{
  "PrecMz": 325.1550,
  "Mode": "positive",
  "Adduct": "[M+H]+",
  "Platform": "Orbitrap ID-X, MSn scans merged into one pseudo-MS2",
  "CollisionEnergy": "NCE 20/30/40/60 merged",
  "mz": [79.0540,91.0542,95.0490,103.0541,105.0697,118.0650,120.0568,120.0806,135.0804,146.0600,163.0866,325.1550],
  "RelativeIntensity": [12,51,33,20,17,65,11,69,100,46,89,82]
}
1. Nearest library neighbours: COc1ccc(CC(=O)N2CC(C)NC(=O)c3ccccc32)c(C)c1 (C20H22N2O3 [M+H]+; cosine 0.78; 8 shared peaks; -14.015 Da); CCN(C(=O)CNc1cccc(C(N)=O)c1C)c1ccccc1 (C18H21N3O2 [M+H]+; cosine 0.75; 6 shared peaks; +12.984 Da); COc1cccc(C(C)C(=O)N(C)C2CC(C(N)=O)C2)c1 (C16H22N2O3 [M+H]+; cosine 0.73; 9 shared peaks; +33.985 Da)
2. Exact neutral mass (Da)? 324.1474
3. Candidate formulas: C19H20N2O3 (+1.0 ppm), C17H22F2N2S (+1.7 ppm), C13H26Cl2N4O (-2.0 ppm), C16H27ClF2S (-4.0 ppm), C9H21FN8O2S (-4.6 ppm); 21 CHNOPSFCl formulas within 5 ppm
4. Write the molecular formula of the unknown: C19H20N2O3
5. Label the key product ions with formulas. 163.0866 C9H11N2O+, 135.0804 C9H11O+, 120.0806 C8H10N+, 118.0650 C8H8N+, 91.0542 C7H7+
6. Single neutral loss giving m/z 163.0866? C10H10O2
7. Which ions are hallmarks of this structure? 91.0542 = benzyl/tropylium
8. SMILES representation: COc1cc(CC(=O)Nc2cccc3c2CCNC3=O)ccc1C
